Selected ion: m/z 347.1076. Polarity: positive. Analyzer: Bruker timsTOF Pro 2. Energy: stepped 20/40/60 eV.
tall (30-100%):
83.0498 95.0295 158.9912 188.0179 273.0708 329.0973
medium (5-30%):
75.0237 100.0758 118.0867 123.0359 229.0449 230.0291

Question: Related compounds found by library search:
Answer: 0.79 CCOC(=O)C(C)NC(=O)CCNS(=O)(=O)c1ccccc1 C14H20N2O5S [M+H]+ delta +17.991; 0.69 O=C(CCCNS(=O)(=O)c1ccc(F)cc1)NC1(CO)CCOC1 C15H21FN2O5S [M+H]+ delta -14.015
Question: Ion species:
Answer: [M+H]+
Question: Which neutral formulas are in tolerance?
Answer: C13H17F2N4O3P (-0.9 ppm), C14H19FN2O5S (+1.3 ppm), C10H19FN2O10 (-5.9 ppm), C12H27O5PS2 (-9.9 ppm); 94 CHNOPSFCl formulas within 10 ppm
Question: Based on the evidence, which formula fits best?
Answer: C14H19FN2O5S
Question: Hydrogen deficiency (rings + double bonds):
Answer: 6
Question: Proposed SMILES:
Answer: CC(NC(=O)CCNS(=O)(=O)c1ccc(F)cc1)C(C)C(=O)O
